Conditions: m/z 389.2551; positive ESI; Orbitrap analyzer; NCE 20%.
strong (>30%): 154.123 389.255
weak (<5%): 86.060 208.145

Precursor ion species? [M+H]+
What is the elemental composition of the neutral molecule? C21H32N4O3
Note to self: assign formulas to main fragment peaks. 154.123 C9H16NO+
Structure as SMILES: CN(C)c1ncccc1OC1CCN(C(=O)C2COCCN2CC2CCC2)C1
What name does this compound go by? 3-({1-[4-(cyclobutylmethyl)morpholine-3-carbonyl]pyrrolidin-3-yl}oxy)-N,N-dimethylpyridin-2-amine
